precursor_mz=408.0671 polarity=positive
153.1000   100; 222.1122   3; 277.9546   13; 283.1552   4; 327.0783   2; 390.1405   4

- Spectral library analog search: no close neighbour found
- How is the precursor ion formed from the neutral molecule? [M+Na]+
- Give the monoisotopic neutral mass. 385.0776
- Formula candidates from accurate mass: C15H17ClFN5O2S (+0.9 ppm), C12H17F6NO4S (-1.0 ppm), C12H20F5NO3S2 (-6.7 ppm), C12H21Cl2N5O3S (+9.5 ppm); 159 CHNOPSFCl formulas within 10 ppm
- Give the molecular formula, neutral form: C15H17ClFN5O2S
- What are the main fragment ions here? 153.1000 C6H14N2NaO+
- Best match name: N-[5-(2-chloro-6-fluorophenyl)-1,3,4-thiadiazol-2-yl]-4-(2-hydroxyethyl)piperazine-1-carboxamide
- Proposed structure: c1(-c2nnc(NC(=O)N3CCN(CCO)CC3)s2)c(F)cccc1Cl
- Which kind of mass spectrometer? Bruker timsTOF Pro 2
- Energy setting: 20 eV
- CCS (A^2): 190.3
